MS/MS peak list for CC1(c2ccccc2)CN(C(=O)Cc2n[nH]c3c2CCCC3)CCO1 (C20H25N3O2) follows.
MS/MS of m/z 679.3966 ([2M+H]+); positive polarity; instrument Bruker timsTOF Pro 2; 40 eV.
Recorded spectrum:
<178.1236, 2> C11H16NO+
<322.1923, 15> C20H24N3O+
<340.2028, 100> C20H26N3O2+
CCS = 255.3
